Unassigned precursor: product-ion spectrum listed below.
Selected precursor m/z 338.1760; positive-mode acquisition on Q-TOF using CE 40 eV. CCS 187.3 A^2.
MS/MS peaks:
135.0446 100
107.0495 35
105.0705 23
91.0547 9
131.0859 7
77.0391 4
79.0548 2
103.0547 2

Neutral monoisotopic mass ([M+H]+): 338.1760 - 1.0073 = 337.1687 Da
10 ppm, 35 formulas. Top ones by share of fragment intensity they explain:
C18H24FNO4 -0.6 ppm, 100%
C21H23NO3 +2.8 ppm, 100%
C16H24ClN5O +5.3 ppm, 100%
Equal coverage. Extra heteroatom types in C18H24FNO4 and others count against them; C21H23NO3 stands (+2.8 ppm, RDBE 11).
Product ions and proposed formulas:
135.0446 C8H7O2+, loss of C13H17NO
131.0859 C10H11+, loss of C11H13NO3
107.0495 C7H7O+, loss of C14H17NO2
105.0705 C8H9+, loss of C13H15NO3
91.0547 C7H7+, loss of C14H17NO3; benzyl/tropylium
77.0391 C6H5+, loss of C15H19NO3; phenyl
Result: 4-{[N-methyl-2-(3-phenylcyclobutyl)acetamido]methyl}benzoic acid | C21H23NO3 | CN(Cc1ccc(C(=O)O)cc1)C(=O)CC1CC(c2ccccc2)C1
